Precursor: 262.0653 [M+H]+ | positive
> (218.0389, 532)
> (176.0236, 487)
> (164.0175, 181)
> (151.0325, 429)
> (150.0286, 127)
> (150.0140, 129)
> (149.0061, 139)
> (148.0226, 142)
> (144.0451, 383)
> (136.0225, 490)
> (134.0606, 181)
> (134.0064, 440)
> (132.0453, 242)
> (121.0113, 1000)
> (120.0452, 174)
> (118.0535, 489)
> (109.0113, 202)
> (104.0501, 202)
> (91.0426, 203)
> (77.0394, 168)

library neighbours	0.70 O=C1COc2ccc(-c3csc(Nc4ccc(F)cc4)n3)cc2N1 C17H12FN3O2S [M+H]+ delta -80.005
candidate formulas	C6H17Cl2N5S (-0.6 ppm), C9H9F6NO (-3.1 ppm), C12H11N3O2S (+3.2 ppm), C8H17ClFNO3S (-8.2 ppm), C5H14ClFN5O2P (+8.6 ppm); 34 CHNOPSFCl formulas within 10 ppm
formula	C12H11N3O2S
fragments	218.0389 C10H8N3OS+; 148.0226 C8H6NS+; 134.0606 C8H8NO+; 132.0453 C8H6NO+; 120.0452 C7H6NO+; 104.0501 C7H6N+; 91.0426 C6H5N+; 77.0394 C6H5+
smiles	CNc1nc(-c2ccc3c(c2)NC(=O)CO3)cs1
instrument	Bruker timsTOF Pro 2
collision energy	60 eV
ccs	160.6
